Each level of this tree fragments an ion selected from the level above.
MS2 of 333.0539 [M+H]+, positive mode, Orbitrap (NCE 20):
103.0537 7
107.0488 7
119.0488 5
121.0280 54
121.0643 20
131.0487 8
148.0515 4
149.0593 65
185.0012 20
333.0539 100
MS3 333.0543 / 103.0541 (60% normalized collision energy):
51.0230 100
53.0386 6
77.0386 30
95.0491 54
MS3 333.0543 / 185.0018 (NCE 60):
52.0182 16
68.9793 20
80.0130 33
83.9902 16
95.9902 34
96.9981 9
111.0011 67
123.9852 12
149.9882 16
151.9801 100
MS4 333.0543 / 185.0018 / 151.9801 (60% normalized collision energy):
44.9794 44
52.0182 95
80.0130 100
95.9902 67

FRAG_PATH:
C15H13N2O5S+, minus C7H6N2O5S gives C8H7+
C15H13N2O5S+, minus C9H8O2 gives C6H5N2O3S+, minus H3NO gives C6H2NO2S+
{"formula": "C15H12N2O5S", "smiles": "O=c1c2sccc2n(CC2COc3ccccc3O2)c(=O)n1O"}
